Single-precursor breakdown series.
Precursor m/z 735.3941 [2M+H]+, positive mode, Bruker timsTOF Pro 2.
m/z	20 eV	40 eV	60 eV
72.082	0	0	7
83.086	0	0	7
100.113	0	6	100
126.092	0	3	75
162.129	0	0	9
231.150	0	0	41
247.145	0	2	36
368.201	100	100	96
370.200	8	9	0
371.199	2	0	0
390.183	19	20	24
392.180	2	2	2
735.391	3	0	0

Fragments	231.150 C14H19N2O+; 126.092 C7H12NO+; 100.113 C6H14N+
Formula	C18H29N3O3S
Smiles	CCN(CC)S(=O)(=O)c1ccc(CNC(=O)N2CCC(C)CC2)cc1
